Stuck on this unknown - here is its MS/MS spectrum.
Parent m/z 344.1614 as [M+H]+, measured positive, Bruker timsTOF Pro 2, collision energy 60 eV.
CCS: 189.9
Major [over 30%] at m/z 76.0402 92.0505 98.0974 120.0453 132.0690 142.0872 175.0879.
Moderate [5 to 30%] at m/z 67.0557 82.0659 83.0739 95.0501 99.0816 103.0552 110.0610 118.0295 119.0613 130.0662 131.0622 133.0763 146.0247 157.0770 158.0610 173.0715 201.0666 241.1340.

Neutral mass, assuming [M+H]+: 344.1614 - 1.0073 = 343.1541 Da.
Neutral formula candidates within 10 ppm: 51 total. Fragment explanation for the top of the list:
C11H21N9O2S +0.7 ppm, 96%
C18H21N3O4 +2.7 ppm, 99%
C12H22N7O3P +5.7 ppm, 99%
C11H18FN9O3 +7.2 ppm, 96%
Candidate C18H21N3O4 preferred (+2.7 ppm, RDBE 10); candidates such as C12H22N7O3P achieve the same coverage only with more heteroatom kinds.
Given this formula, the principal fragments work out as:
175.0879 C10H11N2O+, loss of C8H11NO3
132.0690 C8H8N2+, loss of C10H14NO4
120.0453 C7H6NO+, loss of C11H16N2O3
98.0974 C6H12N+, loss of C12H10N2O4
92.0505 C6H6N+, loss of C12H16N2O4
The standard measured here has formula C18H21N3O4 and structure c1(NC(=O)C2(NC(=O)OC)CCCC2)cccc(-c2ncc(C)o2)c1.
